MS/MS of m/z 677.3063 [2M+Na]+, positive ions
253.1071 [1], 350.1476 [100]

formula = C18H21N3O3
fragments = 350.1476 C18H21N3NaO3+
instrument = Bruker timsTOF Pro 2
collision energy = 40 eV
ccs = 251.2
